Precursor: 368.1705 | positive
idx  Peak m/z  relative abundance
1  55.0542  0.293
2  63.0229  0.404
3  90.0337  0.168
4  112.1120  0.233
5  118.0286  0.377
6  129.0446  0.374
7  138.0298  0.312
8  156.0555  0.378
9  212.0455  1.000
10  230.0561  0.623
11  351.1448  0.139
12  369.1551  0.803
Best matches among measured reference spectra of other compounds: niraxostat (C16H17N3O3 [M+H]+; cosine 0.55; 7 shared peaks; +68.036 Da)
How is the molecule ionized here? [M+H]+
What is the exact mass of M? 367.1644
Formulas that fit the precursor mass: C14H21F4N5O2 (+0.2 ppm), C14H30ClN5S2 (+0.3 ppm), C13H22N9O2P (-0.5 ppm), C19H21N5O3 (-3.3 ppm); 30 CHNOPSFCl formulas within 5 ppm
What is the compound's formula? C19H21N5O3
Fragmentation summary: 351.1448 C19H19N4O3+; 212.0455 C11H6N3O2+; 156.0555 C9H6N3+; 112.1120 C7H14N+; 55.0542 C4H7+
So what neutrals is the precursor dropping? H3N (ammonia) to 351.1448
SMILES: CC1CCCCCN1C(=O)c1cc(-c2ccco2)n2cnc(C(N)=O)c2n1
Instrument: Orbitrap ID-X, MSn scans merged into one pseudo-MS2
Which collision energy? stepped or merged NCE 20/40/60
